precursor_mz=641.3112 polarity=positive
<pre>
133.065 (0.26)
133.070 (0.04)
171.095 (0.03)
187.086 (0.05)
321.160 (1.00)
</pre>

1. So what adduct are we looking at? [2M+H]+
2. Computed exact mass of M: 320.1525
3. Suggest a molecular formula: C20H20N2O2
4. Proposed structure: CCc1ccc(C(=O)N2CCC3(C2)C(=O)Nc2ccccc23)cc1
5. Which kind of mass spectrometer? Bruker timsTOF Pro 2
6. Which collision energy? 40 eV
7. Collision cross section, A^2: 262.4
